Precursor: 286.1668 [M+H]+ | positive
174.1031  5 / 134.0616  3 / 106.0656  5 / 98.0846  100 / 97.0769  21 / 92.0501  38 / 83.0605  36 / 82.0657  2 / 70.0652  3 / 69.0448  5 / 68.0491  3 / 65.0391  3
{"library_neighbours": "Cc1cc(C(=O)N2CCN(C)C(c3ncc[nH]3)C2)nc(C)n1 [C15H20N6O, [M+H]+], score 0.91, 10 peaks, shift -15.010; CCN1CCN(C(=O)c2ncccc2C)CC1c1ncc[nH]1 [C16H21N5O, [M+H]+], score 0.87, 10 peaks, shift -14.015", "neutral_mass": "285.1590", "candidate_formulas": "C7H21ClFN9 (+1.0 ppm), C15H19N5O (+2.0 ppm), C9H21F2N5O3 (-6.0 ppm), C10H19F4N5 (+6.5 ppm); 15 CHNOPSFCl formulas within 10 ppm", "formula": "C15H19N5O", "groups": "amide, tertiary amine, pyridine, piperazine, imidazole", "smiles": "Cc1cccnc1C(=O)N1CCN(C)C(c2ncc[nH]2)C1", "instrument": "Bruker timsTOF Pro 2", "collision_energy": "60 eV", "ccs": "161.9"}
